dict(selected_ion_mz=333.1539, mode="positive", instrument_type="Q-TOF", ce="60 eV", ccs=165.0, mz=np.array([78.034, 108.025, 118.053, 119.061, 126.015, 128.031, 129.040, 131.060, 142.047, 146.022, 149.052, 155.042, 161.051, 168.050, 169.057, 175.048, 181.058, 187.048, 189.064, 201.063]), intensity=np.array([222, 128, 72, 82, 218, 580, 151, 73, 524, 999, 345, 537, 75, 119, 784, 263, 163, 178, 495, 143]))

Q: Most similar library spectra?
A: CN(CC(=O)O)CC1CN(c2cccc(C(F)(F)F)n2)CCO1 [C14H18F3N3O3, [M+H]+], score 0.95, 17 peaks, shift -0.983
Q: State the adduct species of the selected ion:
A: [M+H]+
Q: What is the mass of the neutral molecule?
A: 332.1460
Q: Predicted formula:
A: C14H19F3N4O2
Q: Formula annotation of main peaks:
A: 189.064 C8H8F3N2+, 169.057 C8H7F2N2+, 155.042 C7H5F2N2+, 146.022 C6H3F3N+, 128.031 C6H4F2N+
Q: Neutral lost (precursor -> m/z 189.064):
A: C6H12N2O2
Q: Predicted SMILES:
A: N1(c2cccc(C(F)(F)F)n2)CCOC(CN(C)CC(N)=O)C1
